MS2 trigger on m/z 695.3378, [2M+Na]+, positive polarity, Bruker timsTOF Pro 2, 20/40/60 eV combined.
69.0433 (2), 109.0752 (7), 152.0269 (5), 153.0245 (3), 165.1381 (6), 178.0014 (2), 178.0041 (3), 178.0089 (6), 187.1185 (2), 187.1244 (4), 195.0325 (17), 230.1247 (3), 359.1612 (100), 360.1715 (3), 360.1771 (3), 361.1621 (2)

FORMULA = C15H24N6OS
FRAGMENTS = 178.0041 C5H5N3NaOS+, 165.1381 C10H17N2+, 109.0752 C6H9N2+
GROUPS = urea, pyrazole
SMILES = C(=O)(Nc1nnc(CC)s1)NC(C)c1cn(C(C)(C)C)nc1C
